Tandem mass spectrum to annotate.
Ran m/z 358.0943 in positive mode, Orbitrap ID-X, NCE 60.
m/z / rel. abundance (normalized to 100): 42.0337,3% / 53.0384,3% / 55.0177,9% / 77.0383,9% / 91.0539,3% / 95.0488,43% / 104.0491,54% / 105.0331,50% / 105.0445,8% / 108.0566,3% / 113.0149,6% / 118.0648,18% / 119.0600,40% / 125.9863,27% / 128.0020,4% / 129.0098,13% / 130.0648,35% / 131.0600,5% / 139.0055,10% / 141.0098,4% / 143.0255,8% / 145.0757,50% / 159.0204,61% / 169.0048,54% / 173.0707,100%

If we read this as [M+H]+, the neutral should be 358.0943 - 1.0073 = 357.0870 Da.
Elemental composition C18H16ClN3O3 (-2.8 ppm, RDBE 12), picked from 51 formulas within 5 ppm.
Interpretation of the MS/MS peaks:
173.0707 C10H9N2O+, loss of C8H8ClNO2
169.0048 C8H6ClO2+, loss of C10H11N3O
145.0757 C9H9N2+, loss of C9H8ClNO3
130.0648 C9H8N+, loss of C9H9ClN2O3
129.0098 C6H6ClO+, loss of C12H11N3O2
119.0600 C7H7N2+, loss of C11H10ClNO3
118.0648 C8H8N+, loss of C10H9ClN2O3
105.0331 C7H5O+, loss of C11H12ClN3O2; benzoyl
104.0491 C7H6N+, loss of C11H11ClN2O3
Here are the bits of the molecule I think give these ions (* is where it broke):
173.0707 *CCc1nnc(-c2ccccc2)o1
169.0048 *C(=O)c1cc(Cl)cc(OC)c1
129.0098 *Oc1cc(*)cc(Cl)c1
105.0331 *c1cc(*)cc(OC)c1
Hence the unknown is c1(-c2ccccc2)nnc(CCNC(=O)c2cc(Cl)cc(OC)c2)o1, corresponding to C18H16ClN3O3.
